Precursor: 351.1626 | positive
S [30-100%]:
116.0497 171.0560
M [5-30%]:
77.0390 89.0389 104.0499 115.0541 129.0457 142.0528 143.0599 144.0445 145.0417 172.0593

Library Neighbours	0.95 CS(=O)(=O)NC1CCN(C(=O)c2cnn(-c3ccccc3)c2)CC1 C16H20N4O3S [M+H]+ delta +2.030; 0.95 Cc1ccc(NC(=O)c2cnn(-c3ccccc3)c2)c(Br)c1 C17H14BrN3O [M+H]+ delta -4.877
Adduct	[M+H]+
Candidate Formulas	C20H19FN4O (+3.0 ppm), C16H24F2O6 (+3.5 ppm), C9H25ClF2N8S (-7.5 ppm), C9H21F3N6O5 (+7.9 ppm), C15H22N6O2S (+8.1 ppm); 61 CHNOPSFCl formulas within 10 ppm
Formula	C20H19FN4O
Smiles	O=C(c1cnn(-c2ccccc2)c1)N1CCN(c2ccc(F)cc2)CC1
Instrument	Bruker timsTOF Pro 2
Collision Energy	60 eV
Ccs	191.3
